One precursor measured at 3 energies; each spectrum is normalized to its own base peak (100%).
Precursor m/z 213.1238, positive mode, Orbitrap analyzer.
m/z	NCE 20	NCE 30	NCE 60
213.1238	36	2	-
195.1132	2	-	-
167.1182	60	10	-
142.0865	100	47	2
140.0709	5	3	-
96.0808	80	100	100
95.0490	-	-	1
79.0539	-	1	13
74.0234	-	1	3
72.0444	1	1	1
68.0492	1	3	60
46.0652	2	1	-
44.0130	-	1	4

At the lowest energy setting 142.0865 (C7H12NO2+) is the base peak; at the highest, 96.0808 (C6H10N+) is.
adduct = [M+H]+
fragments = 167.1182 C9H15N2O+; 142.0865 C7H12NO2+; 96.0808 C6H10N+; 79.0539 C6H7+; 68.0492 C4H6N+
formula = C10H16N2O3
smiles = CCNC(=O)N1C2CCC(C2)C1C(=O)O
